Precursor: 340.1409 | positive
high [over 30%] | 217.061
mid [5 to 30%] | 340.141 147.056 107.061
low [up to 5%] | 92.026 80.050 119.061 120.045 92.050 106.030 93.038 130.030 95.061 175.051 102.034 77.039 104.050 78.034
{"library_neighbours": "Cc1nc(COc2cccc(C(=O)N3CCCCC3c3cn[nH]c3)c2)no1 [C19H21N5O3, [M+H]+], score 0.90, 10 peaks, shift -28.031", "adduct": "[M+H]+", "formula": "C17H17N5O3", "fragments": "217.061 C11H9N2O3+; 147.056 C8H7N2O+; 120.045 C7H6NO+; 107.061 C6H7N2+; 106.030 C6H4NO+; 92.050 C6H6N+; 92.026 C4H2N3+; 80.050 C5H6N+", "groups": "amide, benzene ring, pyrazole", "name": "5-methyl-3-[(3-{1H,4H,5H,6H,7H-pyrazolo[4,3-c]pyridine-5-carbonyl}phenoxy)methyl]-1,2,4-oxadiazole", "smiles": "Cc1nc(COc2cccc(C(=O)N3CCc4[nH]ncc4C3)c2)no1", "instrument": "Bruker timsTOF Pro 2", "collision_energy": "stepped 20/40/60 eV", "ccs": "180.4"}
